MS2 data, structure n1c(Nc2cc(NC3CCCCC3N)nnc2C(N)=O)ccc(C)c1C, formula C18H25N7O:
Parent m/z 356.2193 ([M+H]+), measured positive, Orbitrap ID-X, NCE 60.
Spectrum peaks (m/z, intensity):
56.050 = 0.15
79.054 = 0.18
81.070 = 0.45
98.096 = 0.48
106.065 = 0.09
123.092 = 0.08
124.076 = 0.28
149.071 = 0.12
159.092 = 0.09
172.087 = 0.08
186.103 = 0.19
239.129 = 0.09
242.104 = 1.00
259.130 = 0.16
282.184 = 0.08
322.167 = 0.24
